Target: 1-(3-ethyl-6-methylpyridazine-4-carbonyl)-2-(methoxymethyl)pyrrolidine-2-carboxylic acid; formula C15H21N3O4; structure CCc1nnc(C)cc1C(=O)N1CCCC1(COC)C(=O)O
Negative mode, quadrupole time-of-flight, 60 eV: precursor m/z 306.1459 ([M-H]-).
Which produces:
80.0507 24 C5H6N-
121.0763 58 C7H9N2-
130.0526 17 C5H8NO3-
145.0768 100
160.0879 21 C9H10N3-
172.0845 32
186.1033 22 C11H12N3-
200.0830 41 C11H10N3O-
Ion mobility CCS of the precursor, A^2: 169.3
